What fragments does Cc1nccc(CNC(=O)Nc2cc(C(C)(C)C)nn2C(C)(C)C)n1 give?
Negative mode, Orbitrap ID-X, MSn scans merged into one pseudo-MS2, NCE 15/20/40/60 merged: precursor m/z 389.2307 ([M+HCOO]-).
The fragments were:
122.072 9 C6H8N3-
138.103 100 C7H12N3-
148.052 40 C7H6N3O-
194.166 46 C11H20N3-
343.225 96 C18H27N6O-
